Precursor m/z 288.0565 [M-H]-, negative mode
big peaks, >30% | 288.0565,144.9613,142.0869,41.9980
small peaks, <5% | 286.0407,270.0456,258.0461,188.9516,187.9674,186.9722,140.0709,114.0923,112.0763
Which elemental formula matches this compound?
C13H17Cl2NO2
Exercise: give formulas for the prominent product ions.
144.9613 C6H3Cl2-; 142.0869 C7H12NO2-; 41.9980 CNO-
Which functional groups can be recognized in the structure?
amide; alcohol; benzene ring; aryl chloride
Top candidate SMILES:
CC(C)CC(CO)NC(=O)c1cc(Cl)cc(Cl)c1
MS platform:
Orbitrap ID-X
Which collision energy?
NCE 30
